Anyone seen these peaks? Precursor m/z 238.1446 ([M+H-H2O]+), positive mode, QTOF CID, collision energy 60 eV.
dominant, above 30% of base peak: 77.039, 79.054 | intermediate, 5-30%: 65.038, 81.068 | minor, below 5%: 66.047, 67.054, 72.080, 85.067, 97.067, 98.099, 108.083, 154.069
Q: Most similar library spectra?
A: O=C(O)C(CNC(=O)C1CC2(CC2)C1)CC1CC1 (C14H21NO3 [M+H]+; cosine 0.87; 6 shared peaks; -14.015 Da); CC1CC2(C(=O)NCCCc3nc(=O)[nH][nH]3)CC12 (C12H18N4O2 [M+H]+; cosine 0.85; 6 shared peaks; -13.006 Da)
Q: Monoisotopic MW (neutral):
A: 255.1471
Q: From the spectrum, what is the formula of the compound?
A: C13H21NO4
Q: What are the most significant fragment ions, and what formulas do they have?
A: 108.083 C7H10N+, 98.099 C6H12N+, 97.067 C6H9O+, 85.067 C5H9O+, 79.054 C6H7+, 77.039 C6H5+, 67.054 C5H7+, 65.038 C5H5+
Q: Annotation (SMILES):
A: O=C(O)C(CNC(=O)C1CCCOC1)CC1CC1
